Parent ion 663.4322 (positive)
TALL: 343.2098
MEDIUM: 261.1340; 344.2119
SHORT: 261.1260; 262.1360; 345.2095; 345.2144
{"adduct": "[2M+Na]+", "formula": "C17H28N4O2", "smiles": "Cc1c(NC(=O)C2CCN(C)C2)c(=O)n(C2CCCCC2)n1C", "name": "N-(2-cyclohexyl-1,5-dimethyl-3-oxo-2,3-dihydro-1H-pyrazol-4-yl)-1-methylpyrrolidine-3-carboxamide", "instrument": "Bruker timsTOF Pro 2", "collision_energy": "20/40/60 eV combined", "ccs": "260.7"}
